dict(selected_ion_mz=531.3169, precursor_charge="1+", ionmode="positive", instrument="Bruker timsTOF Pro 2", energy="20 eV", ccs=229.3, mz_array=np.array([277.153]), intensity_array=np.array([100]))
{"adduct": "[2M+Na]+", "formula": "C13H22N2O3"}
